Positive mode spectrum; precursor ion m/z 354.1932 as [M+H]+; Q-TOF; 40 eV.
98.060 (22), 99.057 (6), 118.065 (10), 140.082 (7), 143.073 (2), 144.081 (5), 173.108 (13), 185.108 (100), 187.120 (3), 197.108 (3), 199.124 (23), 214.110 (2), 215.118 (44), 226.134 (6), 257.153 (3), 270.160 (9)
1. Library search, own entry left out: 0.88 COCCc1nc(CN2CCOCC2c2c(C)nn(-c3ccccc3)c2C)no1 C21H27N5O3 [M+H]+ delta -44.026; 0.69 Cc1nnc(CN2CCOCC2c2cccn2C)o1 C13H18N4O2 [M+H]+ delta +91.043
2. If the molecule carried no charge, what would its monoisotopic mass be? 353.1852
3. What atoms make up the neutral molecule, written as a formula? C19H23N5O2
4. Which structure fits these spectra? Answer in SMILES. Cc1noc(CN2CCOCC2c2c(C)nn(-c3ccccc3)c2C)n1
